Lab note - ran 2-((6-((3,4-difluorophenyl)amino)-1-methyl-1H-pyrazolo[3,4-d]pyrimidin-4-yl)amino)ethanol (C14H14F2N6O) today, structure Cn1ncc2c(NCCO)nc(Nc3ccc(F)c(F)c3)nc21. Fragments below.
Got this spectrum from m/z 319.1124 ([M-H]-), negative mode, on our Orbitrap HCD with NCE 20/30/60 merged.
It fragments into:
strong (>30%): 319.1100 [C14H13F2N6O-] 153.0257
medium (5-30%): 289.1000 [C13H11F2N6-] 133.0197
weak (<5%): 301.0997 [C14H11F2N6-] 275.0843 [C12H9F2N6-] 128.0307 [C6H4F2N-] 121.0510 113.0136
